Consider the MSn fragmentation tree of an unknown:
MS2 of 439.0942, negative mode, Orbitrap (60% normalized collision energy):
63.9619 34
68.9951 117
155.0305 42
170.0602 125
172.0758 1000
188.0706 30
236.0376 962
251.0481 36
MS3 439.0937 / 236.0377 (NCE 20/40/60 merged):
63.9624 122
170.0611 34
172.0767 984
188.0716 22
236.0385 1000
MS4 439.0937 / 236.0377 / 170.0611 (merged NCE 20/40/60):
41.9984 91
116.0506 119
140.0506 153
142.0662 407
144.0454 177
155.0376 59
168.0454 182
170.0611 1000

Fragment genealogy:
C20H18F3N2O4S-, minus C9H8F3NO gives C11H10NO3S-, minus H2O2S gives C11H8NO-
1. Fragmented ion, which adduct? [M-H]-
2. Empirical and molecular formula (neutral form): C20H19F3N2O4S
3. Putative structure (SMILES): O=S(=O)(NCC(O)(c1ccccc1)C(F)(F)F)c1cc2c3c(c1)CCN3C(=O)CC2
